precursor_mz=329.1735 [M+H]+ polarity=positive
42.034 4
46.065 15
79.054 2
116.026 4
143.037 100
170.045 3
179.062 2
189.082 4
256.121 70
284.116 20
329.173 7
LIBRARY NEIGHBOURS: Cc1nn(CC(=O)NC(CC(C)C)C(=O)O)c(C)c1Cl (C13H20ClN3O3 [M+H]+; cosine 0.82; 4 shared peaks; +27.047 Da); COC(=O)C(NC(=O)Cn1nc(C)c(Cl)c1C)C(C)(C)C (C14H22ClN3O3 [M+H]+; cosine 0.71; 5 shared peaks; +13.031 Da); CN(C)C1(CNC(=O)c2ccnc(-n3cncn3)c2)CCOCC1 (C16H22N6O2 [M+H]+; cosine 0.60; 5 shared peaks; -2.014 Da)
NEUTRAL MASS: 328.1666
CANDIDATE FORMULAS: C15H24F4O3 (+0.2 ppm), C14H25N4O3P (-0.6 ppm), C15H25ClN4O2 (-1.2 ppm), C13H29FN2O2S2 (+2.4 ppm), C16H20N6O2 (+4.4 ppm); 20 CHNOPSFCl formulas within 5 ppm
FORMULA: C15H25ClN4O2
PRECURSOR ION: C15H26ClN4O2+
FRAGMENTS: 284.116 C13H19ClN3O2+; 256.121 C12H19ClN3O+; 143.037 C6H8ClN2+; 46.065 C2H8N+; 42.034 C2H4N+
NEUTRAL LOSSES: C2H7N (dimethylamine or ethylamine) to 284.116
SMILES: Cc1nn(CC(=O)NC(CC(C)C)C(=O)N(C)C)c(C)c1Cl
INSTRUMENT: Orbitrap ID-X
COLLISION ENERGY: merged NCE 15/20/30/60
